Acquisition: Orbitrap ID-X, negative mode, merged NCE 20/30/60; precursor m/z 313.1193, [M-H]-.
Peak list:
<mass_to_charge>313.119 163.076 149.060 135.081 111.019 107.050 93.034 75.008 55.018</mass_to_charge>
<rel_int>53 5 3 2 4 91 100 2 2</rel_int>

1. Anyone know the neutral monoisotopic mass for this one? 314.1267
2. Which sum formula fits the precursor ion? C17H17N2O4-
3. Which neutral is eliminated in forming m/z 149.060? C8H8N2O2
4. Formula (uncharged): C17H18N2O4
5. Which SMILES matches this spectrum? Cc1ccc(OCC(=O)NNC(=O)COc2ccccc2)cc1
